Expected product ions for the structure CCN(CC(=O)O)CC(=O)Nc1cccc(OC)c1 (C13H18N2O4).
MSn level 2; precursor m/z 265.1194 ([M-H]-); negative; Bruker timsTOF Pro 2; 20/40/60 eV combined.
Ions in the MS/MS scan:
mz 86.023 intens 2 = C3H4NO2-
mz 107.038 intens 24 = C6H5NO-
mz 114.056 intens 8 = C5H8NO2-
mz 122.061 intens 22 = C7H8NO-
mz 134.025 intens 78 = C7H4NO2-
mz 142.050 intens 3 = C6H8NO3-
mz 148.040 intens 5 = C8H6NO2-
mz 193.098 intens 4 = C10H13N2O2-
mz 221.130 intens 100 = C12H17N2O2-
mz 265.120 intens 43 = C13H17N2O4-
CCS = 164.0
